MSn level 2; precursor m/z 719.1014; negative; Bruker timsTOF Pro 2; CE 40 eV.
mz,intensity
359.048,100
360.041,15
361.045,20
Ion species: [2M-H]-. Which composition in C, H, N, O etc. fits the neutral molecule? C14H17ClN2O5S.
